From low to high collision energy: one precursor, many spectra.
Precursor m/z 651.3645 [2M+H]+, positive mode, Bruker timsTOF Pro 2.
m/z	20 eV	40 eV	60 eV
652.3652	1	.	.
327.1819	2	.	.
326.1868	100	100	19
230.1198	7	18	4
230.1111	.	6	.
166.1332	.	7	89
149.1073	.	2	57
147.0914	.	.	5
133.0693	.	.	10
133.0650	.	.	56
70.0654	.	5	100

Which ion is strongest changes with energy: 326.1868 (C19H24N3O2+) at the low end, 70.0654 (C4H8N+) at the high end.
Q: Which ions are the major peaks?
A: 326.1868 C19H24N3O2+, 230.1198 C14H16NO2+, 166.1332 C9H16N3+, 149.1073 C9H13N2+, 133.0650 C9H9O+, 70.0654 C4H8N+
Q: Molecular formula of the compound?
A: C19H23N3O2
Q: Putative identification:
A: 2-(2,3-dihydro-1-benzofuran-5-yl)-1-[2-(3,5-dimethyl-1H-pyrazol-4-yl)pyrrolidin-1-yl]ethan-1-one
Q: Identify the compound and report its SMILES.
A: Cc1n[nH]c(C)c1C1CCCN1C(=O)Cc1ccc2c(c1)CCO2
